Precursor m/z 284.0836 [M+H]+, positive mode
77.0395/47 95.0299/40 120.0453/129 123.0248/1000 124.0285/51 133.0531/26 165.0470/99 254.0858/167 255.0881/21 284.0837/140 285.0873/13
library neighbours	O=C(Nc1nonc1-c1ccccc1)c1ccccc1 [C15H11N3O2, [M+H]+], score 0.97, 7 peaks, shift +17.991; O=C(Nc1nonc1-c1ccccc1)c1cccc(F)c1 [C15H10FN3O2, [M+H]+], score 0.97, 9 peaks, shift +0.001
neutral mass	283.0757
formula	C15H10FN3O2
precursor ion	C15H11FN3O2+
fragments	123.0248 C7H4FO+, 95.0299 C6H4F+
smiles	O=C(Nc1nonc1-c1ccccc1)c1ccc(F)cc1
name	4-fluoro-N-(4-phenyl-1,2,5-oxadiazol-3-yl)benzamide
instrument	Bruker timsTOF Pro 2
collision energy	20 eV
ccs	159.8
